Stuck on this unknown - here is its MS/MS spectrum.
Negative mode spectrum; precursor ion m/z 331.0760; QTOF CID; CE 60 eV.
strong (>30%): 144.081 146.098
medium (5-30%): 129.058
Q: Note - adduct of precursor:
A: [M-H]-
Q: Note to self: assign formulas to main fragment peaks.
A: 146.098 C10H12N-, 144.081 C10H10N-, 129.058 C9H7N-
Q: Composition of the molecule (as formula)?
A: C16H16N2O4S
Q: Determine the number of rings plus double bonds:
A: 10
Q: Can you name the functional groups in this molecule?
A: carboxylic acid, aniline nitrogen, sulfonamide, benzene ring, pyridine
Q: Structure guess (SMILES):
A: N1(S(=O)(=O)c2cc(C(=O)O)ccn2)CCc2cc(CC)ccc21
